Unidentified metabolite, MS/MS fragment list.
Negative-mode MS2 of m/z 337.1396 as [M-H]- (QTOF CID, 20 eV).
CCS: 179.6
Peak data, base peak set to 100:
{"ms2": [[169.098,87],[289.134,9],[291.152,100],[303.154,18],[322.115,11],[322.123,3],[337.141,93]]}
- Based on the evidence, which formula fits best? C17H23FN2O2S
- Enter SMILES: CCC(C(=O)NCc1ccc(F)cc1CSC)N1CCCC1=O
- Identified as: N-({4-fluoro-2-[(methylsulfanyl)methyl]phenyl}methyl)-2-(2-oxopyrrolidin-1-yl)butanamide
